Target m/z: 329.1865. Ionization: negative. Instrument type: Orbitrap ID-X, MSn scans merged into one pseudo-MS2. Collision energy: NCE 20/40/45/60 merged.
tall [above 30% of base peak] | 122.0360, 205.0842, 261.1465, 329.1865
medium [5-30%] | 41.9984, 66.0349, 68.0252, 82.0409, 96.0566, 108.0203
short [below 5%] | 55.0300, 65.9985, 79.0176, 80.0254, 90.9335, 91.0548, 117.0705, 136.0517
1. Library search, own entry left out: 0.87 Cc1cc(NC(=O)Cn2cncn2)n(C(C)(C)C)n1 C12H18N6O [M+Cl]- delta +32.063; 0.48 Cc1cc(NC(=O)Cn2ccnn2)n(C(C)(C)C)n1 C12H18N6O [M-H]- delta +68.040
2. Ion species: [M-H]-
3. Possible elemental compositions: C9H24F2N8O3 (-0.5 ppm), C19H26N2O3 (-1.7 ppm), C19H29ClF2 (+3.6 ppm), C12H26N8OS (-3.8 ppm); 14 CHNOPSFCl formulas within 5 ppm
4. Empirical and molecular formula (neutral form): C19H26N2O3
5. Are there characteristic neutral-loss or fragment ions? 41.9984 = cyanate
6. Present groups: carboxylic acid, urea, benzene ring, piperidine
7. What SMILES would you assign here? O=C(O)C1CCN(C(=O)N2CCC(Cc3ccccc3)CC2)CC1
8. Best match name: 1-(4-benzylpiperidine-1-carbonyl)piperidine-4-carboxylic acid
